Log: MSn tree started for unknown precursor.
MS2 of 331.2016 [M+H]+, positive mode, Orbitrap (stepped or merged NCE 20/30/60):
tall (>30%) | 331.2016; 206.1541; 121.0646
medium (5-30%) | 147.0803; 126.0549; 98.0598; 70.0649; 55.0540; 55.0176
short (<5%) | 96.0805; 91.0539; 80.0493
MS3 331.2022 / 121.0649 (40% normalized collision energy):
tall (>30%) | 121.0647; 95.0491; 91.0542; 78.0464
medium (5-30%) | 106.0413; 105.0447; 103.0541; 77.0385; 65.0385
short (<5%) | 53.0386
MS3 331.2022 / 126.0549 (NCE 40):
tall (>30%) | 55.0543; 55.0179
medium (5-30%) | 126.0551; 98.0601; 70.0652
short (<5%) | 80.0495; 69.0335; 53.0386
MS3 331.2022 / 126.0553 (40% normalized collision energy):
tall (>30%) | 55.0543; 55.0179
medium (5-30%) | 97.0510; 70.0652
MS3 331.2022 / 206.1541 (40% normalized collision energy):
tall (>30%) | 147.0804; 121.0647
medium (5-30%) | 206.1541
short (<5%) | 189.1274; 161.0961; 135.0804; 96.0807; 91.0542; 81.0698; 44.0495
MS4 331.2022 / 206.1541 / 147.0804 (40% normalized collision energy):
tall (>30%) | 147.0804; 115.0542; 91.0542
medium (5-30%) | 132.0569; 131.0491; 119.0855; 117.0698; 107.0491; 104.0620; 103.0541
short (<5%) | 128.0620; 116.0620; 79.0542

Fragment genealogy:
C19H27N2O3+, minus C11H18N2O2 gives C8H9O+
C19H27N2O3+, minus C13H19NO gives C6H8NO2+
C19H27N2O3+, minus C13H19NO gives C6H8NO2+
C19H27N2O3+, minus C6H7NO2 gives C13H20NO+, minus C3H9N gives C10H11O+
Formula	C19H26N2O3
Smiles	COc1ccc(CC2CCCN(C(=O)C3CCNC(=O)C3)C2)cc1
